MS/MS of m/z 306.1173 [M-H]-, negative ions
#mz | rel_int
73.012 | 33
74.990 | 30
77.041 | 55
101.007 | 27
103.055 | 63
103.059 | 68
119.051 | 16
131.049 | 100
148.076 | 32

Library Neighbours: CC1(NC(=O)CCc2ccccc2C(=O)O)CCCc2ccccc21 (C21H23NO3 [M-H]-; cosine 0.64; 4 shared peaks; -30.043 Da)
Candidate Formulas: C16H21NO3S (+1.2 ppm), C7H20F2N5O4P (+8.1 ppm), C9H21F3N3O3P (-8.7 ppm), C13H23Cl2N3O (+9.0 ppm), C12H17N7OS (+9.9 ppm); 33 CHNOPSFCl formulas within 10 ppm
Formula: C16H21NO3S
Smiles: O=C(NCC1CCOC1c1ccccc1)C1(O)CCSC1
Instrument: Bruker timsTOF Pro 2
Collision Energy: 60 eV
Ccs: 174.3
